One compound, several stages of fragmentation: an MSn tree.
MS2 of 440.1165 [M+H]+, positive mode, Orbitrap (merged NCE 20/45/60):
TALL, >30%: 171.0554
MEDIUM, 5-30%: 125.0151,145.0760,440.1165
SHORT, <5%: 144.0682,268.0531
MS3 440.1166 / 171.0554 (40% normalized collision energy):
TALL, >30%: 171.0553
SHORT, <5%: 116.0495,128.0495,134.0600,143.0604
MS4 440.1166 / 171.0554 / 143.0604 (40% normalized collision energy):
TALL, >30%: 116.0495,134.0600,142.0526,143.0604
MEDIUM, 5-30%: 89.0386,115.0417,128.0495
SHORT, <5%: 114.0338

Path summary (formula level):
C26H19ClN3O2+, minus C16H12ClNO gives C10H7N2O+, minus CO gives C9H7N2+
Formula	C26H18ClN3O2
Smiles	O=C(Nc1ccc2ncccc2c1)C(=O)c1cn(Cc2ccc(Cl)cc2)c2ccccc12
Name	Entasobulin
